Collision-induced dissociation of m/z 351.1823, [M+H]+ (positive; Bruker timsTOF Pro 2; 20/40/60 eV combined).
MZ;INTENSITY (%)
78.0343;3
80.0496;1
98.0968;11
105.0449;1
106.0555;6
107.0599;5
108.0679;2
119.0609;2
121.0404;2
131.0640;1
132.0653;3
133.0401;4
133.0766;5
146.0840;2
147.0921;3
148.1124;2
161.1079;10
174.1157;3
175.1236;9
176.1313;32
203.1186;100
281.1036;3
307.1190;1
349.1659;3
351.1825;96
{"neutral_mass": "350.1743", "formula": "C20H22N4O2", "smiles": "c1cc(-c2nc(-c3ccccc3OC)no2)cnc1N1CCC(C)CC1"}
